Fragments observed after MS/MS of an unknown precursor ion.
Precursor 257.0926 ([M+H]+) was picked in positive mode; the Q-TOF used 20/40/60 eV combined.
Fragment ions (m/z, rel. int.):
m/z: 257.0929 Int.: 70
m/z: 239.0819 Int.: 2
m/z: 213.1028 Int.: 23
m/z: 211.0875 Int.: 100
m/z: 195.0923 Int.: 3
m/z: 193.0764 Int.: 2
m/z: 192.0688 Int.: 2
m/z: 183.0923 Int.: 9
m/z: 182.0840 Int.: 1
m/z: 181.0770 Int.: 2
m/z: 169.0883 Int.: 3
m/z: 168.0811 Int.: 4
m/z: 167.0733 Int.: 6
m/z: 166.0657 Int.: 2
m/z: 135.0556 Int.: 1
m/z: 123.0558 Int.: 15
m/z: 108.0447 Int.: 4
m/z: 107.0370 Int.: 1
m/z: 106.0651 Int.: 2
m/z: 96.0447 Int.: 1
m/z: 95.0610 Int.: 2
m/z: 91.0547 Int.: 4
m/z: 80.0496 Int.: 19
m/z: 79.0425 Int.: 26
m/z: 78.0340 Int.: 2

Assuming [M+H]+, subtracting the adduct gives 257.0926 - 1.0073 = 256.0853 Da for the neutral.
Considering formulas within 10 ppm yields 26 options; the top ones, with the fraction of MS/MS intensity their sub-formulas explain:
C6H14ClFN6O2 +1.0 ppm, 56%
C14H12N2O3 +2.1 ppm, 87%
C8H13N6O2P +6.1 ppm, 38%
C12H9FN6 -7.6 ppm, 26%
C7H9FN8O2 +8.1 ppm, 32%
m/z 195.0923 unexplained by C6H14ClFN6O2; explained by C14H12N2O3 as C13H11N2+.
C14H12N2O3 explains the most fragment signal, so it is taken as the formula (+2.1 ppm, 10 rings plus double bonds).
Assigned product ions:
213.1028 C13H13N2O+, loss of carbon dioxide (CO2)
211.0875 C13H11N2O+, loss of formic acid (or H2O + CO) (CH2O2)
183.0923 C12H11N2+, loss of C2H2O3
123.0558 C6H7N2O+, loss of C8H6O2
91.0547 C7H7+, loss of C7H6N2O3; benzyl/tropylium
80.0496 C5H6N+, loss of C9H7NO3
79.0425 C5H5N+, loss of C9H8NO3
Assign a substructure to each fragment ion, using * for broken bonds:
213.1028 *C(NC(=O)c1ccncc1)c1ccccc1
211.0875 *C(NC(=O)c1ccncc1)c1ccccc1
123.0558 *NC(=O)c1ccncc1
91.0547 *C(*)c1ccccc1
Spectrum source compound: OC(=O)C(NC(=O)c1ccncc1)c1ccccc1, C14H12N2O3.
